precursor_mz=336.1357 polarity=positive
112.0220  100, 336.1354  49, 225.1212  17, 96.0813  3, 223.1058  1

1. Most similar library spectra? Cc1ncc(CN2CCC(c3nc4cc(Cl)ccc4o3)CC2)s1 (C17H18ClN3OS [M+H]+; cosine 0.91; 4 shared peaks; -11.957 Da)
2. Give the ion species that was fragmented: [M+H]+
3. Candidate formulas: C9H18FN9O2S (-1.2 ppm), C14H20F3N3OS (+1.5 ppm), C9H24ClFN5O3P (-1.5 ppm), C12H23ClN5O2P (+1.9 ppm); 58 CHNOPSFCl formulas within 10 ppm
4. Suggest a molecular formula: C14H20F3N3OS
5. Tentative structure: Cc1ncc(CN2CCC(NC(=O)CC(F)(F)F)C(C)C2)s1
6. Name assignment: 3,3,3-trifluoro-N-{3-methyl-1-[(2-methyl-1,3-thiazol-5-yl)methyl]piperidin-4-yl}propanamide
7. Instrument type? Bruker timsTOF Pro 2
8. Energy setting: 20 eV
9. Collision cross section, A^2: 176.6
